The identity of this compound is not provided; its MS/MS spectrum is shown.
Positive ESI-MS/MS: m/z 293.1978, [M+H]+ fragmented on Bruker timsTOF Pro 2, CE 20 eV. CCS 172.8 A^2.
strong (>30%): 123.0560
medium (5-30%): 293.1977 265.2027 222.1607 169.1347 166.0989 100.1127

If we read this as [M+H]+, the neutral should be 293.1978 - 1.0073 = 292.1905 Da.
Only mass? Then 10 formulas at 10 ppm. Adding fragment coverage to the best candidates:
C12H25FN4O3 -1.9 ppm, 8%
C15H24N4O2 +2.0 ppm, 100%
C13H29N2O3P -3.6 ppm, 8%
C10H25ClN8 +5.0 ppm, 82%
C8H21FN10O +7.3 ppm, 19%
The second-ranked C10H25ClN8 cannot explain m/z 169.1347, whereas C15H24N4O2 assigns it as C9H17N2O+.
Since C15H24N4O2 explains more fragment intensity than any rival, it was chosen (+2.0 ppm, RDBE 6).
With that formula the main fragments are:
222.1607 C12H20N3O+, loss of C3H5NO
169.1347 C9H17N2O+, loss of C6H8N2O
166.0989 C8H12N3O+, loss of C7H13NO
123.0560 C6H7N2O+, loss of C9H18N2O
100.1127 C6H14N+, loss of C9H11N3O2
Here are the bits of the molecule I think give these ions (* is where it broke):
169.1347 *N1CCN(CC(C)C)C(=O)C1C
123.0560 *C(=O)c1cn(C)nc1C
100.1127 *CCN(*)CC(C)C
Compound: 4-(1,3-dimethyl-1H-pyrazole-4-carbonyl)-3-methyl-1-(2-methylpropyl)piperazin-2-one. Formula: C15H24N4O2. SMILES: Cc1nn(C)cc1C(=O)N1CCN(CC(C)C)C(=O)C1C.
